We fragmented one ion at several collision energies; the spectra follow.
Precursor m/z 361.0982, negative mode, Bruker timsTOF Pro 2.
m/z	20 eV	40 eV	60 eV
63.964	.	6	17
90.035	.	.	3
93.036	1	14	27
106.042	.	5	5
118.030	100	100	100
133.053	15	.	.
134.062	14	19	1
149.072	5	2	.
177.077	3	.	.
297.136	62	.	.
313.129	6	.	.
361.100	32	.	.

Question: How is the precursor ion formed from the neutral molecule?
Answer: [M-H]-
Question: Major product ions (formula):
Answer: 134.062 C8H8NO-; 118.030 C7H4NO-; 63.964 O2S-
Question: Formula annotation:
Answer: C16H18N4O4S
Question: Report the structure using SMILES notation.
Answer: Cn1cc(C2OCCC2NS(=O)(=O)Cc2noc3ccccc23)cn1
